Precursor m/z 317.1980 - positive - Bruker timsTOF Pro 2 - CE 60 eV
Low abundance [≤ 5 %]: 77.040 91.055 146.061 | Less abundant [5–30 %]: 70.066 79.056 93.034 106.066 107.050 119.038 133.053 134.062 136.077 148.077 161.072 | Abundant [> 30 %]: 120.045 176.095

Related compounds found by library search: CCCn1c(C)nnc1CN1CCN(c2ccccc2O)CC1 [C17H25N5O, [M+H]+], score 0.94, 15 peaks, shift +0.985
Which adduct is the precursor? [M+H]+
Computed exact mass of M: 316.1899
Formula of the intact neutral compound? C17H24N4O2
Formula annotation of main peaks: 176.095 C10H12N2O+; 148.077 C9H10NO+; 120.045 C7H6NO+; 106.066 C7H8N+; 93.034 C6H5O+
Structure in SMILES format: c1ccc(N2CCN(Cc3noc(C(C)(C)C)n3)CC2)c(O)c1
What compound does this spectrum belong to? 2-{4-[(5-tert-butyl-1,2,4-oxadiazol-3-yl)methyl]piperazin-1-yl}phenol
